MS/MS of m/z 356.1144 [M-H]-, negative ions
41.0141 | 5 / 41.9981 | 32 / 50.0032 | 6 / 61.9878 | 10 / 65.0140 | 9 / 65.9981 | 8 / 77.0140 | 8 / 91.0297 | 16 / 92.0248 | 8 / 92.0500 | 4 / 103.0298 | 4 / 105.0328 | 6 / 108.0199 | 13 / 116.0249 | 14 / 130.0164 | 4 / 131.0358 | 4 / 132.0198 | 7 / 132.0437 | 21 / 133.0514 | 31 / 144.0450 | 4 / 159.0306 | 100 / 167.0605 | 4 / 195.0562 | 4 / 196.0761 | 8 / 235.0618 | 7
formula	C20H15N5O2
diagnostic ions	41.9981 = cyanate
groups	amide; benzene ring; pyridine
smiles	O=C(Nc1ccccc1)c1cccc(C(=O)Nc2ccc3nncn3c2)c1
instrument	Orbitrap ID-X
collision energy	60% (normalized)
